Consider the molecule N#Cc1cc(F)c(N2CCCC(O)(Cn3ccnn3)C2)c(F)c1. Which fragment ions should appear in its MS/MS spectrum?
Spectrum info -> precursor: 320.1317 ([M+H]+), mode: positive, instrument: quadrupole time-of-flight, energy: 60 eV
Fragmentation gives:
70.0406:67[C2H4N3+] 77.0391:15[C6H5+] 79.0548:9 100.0188:15 120.0252:30 127.0302:13 134.0406:11 145.0200:26[C8H2FN2+] 148.0310:15 152.0313:19[C8H4F2N+] 153.0319:16 155.0374:12 165.0264:100[C8H3F2N2+] 167.0420:81[C8H5F2N2+] 173.0263:31 173.0516:14 179.0424:13[C9H5F2N2+] 181.0577:38[C9H7F2N2+] 205.0576:16[C11H7F2N2+] 217.0576:39[C12H7F2N2+]
